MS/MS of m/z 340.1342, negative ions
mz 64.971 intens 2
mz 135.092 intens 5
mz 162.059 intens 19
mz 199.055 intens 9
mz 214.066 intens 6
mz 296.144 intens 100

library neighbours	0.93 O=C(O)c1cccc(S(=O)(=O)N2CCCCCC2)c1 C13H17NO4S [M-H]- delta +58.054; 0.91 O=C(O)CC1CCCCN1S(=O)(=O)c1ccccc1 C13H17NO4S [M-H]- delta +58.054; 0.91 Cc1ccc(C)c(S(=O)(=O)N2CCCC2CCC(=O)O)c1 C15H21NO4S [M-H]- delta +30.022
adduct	[M-H]-
formula	C15H23N3O4S
smiles	Cn1nc2c(c1S(=O)(=O)N1CCCCC1CC(=O)O)CCCC2
instrument	Bruker timsTOF Pro 2
collision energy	40 eV
ccs	178.2
